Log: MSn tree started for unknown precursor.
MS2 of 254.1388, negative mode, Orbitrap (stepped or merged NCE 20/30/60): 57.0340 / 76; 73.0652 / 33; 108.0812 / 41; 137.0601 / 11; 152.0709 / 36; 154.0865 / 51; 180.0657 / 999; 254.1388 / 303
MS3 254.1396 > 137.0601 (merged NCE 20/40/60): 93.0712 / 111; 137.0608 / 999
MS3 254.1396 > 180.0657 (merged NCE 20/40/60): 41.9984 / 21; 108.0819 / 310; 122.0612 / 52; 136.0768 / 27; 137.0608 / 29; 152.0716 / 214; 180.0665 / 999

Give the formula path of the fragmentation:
C13H20NO4- -(C5H11NO2)-> C8H9O2-
C13H20NO4- -(C4H10O)-> C9H10NO3-
adduct: [M-H]-
formula: C13H21NO4
smiles: C12(CCN(C(=O)OC(C)(C)C)C(C(=O)O)C1)CC2
